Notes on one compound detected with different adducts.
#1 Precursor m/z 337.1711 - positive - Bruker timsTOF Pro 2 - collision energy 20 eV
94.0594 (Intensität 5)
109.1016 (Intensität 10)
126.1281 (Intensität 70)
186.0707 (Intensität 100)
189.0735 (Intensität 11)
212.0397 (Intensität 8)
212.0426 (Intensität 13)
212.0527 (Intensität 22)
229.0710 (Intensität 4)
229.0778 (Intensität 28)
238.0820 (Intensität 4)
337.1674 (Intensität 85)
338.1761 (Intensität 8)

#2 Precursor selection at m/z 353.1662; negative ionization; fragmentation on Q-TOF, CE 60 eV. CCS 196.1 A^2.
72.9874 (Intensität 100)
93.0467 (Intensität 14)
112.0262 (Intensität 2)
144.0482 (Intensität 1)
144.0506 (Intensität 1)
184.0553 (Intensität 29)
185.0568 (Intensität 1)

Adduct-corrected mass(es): 354.1744 from 337.1711 as [M+H-H2O]+; 354.1735 from 353.1662 as [M-H]-.
Q: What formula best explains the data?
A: C16H26N4O3S
Q: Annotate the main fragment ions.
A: from the [M-H]- precursor, 184.0553 C7H10N3OS-, 93.0467 C5H5N2-
Q: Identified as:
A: 1-[(1-hydroxycycloheptyl)methyl]-3-[5-(oxan-4-yl)-1,3,4-thiadiazol-2-yl]urea
Q: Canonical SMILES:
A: O=C(NCC1(O)CCCCCC1)Nc1nnc(C2CCOCC2)s1
